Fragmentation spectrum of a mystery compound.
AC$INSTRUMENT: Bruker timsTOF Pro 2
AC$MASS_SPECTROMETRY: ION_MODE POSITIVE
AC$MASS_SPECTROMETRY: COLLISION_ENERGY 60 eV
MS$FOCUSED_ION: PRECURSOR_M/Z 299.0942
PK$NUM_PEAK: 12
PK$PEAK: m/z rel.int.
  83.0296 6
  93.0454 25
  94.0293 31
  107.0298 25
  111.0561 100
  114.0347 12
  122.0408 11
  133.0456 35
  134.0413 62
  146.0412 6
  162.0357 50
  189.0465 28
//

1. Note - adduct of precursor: [M+H]+
2. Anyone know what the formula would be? C15H11FN4O2
3. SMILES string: O=C(Nc1ncccc1O)c1c[nH]nc1-c1ccccc1F
